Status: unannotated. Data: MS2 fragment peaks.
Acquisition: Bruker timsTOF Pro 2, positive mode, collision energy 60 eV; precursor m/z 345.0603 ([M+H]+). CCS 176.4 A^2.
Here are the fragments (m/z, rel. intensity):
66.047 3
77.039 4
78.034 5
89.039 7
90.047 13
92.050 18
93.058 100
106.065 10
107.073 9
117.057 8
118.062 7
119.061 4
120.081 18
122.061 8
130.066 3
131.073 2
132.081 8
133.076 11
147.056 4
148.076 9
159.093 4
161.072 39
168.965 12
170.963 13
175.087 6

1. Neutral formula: C17H17BrN2O
2. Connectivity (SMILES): Cc1ccc(C(=O)N(Cc2cccc(Br)c2)C2CC2)cn1
